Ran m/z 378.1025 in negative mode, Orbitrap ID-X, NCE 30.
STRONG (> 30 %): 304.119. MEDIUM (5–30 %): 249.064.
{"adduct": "[M-H]-", "candidate_formulas": "C15H23Cl2F4NO (+1.3 ppm), C19H17N5O2S (-1.4 ppm), C16H23F2NO3S2 (+2.7 ppm); 61 CHNOPSFCl formulas within 5 ppm", "formula": "C19H17N5O2S", "precursor_ion": "C19H16N5O2S-", "class": "Organoheterocyclic compounds > Pyridines and derivatives > Phenylpyridines", "smiles": "c1(SCC(N)=O)nc(N)c(C#N)c(-c2ccc(OCC3CC3)cc2)c1C#N", "name": "BAY 60-6583"}
